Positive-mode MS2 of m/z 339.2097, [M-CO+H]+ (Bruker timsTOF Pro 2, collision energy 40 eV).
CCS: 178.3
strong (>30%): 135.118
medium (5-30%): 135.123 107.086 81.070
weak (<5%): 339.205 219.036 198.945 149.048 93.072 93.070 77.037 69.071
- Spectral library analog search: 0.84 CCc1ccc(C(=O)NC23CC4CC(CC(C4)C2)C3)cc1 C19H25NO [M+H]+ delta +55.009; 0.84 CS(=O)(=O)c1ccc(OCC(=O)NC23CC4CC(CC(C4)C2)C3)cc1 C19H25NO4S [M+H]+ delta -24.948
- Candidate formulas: C19H30N2O3S (-1.0 ppm), C27H26O (-2.8 ppm), C21H31ClO3 (+3.2 ppm); 52 CHNOPSFCl formulas within 10 ppm
- Provide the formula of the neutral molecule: C19H30N2O3S
- Assign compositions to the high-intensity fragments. 135.118 C10H15+, 107.086 C8H11+, 81.070 C6H9+
- Resolved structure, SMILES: CC1(S(=O)(=O)N2CCN(C(=O)C34CC5CC(CC(C5)C3)C4)CC2)CC1
